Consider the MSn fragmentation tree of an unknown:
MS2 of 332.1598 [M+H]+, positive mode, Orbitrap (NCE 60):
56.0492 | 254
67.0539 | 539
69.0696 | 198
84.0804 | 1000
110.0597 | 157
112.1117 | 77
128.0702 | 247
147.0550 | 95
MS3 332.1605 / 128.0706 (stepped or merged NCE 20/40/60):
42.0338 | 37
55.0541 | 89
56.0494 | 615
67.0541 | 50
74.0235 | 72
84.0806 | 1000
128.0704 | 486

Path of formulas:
C17H22N3O4+, minus C11H12N2O2 gives C6H10NO2+
Formula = C17H21N3O4
Smiles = CCOC(=O)C1CCN(c2nc(-c3ccc(OC)cc3)no2)CC1
Name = ethyl 1-[3-(4-methoxyphenyl)-1,2,4-oxadiazol-5-yl]piperidine-4-carboxylate
